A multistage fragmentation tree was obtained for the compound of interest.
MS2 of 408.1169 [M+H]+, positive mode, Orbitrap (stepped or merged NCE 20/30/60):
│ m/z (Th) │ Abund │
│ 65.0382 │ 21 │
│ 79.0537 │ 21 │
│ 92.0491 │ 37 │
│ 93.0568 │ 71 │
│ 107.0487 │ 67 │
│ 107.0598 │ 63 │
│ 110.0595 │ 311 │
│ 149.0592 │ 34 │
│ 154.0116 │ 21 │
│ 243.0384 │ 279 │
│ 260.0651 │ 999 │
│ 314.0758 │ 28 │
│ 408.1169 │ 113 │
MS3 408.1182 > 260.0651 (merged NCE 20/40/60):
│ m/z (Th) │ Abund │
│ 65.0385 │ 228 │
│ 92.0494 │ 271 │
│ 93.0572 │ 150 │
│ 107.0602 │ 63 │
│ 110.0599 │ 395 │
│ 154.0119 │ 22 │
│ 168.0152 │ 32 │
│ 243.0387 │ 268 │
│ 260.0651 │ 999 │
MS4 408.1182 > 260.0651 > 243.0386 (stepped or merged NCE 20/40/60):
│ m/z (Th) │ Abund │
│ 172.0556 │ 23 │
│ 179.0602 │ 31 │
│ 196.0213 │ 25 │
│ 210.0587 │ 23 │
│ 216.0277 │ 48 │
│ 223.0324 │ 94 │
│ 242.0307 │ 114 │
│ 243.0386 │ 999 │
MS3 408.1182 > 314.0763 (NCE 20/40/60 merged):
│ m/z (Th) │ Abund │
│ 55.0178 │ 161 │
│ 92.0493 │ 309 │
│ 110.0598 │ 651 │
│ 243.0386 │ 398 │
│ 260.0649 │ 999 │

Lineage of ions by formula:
C22H19FN3O2S+ -(C9H8O2)-> C13H11FN3S+ -(H3N)-> C13H8FN2S+
C22H19FN3O2S+ -(C6H6O)-> C16H13FN3OS+
Formula: C22H18FN3O2S. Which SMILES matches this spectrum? c1cccc(CN(C(=O)CCOc2ccccc2)c2nc3c(F)cccc3s2)n1.
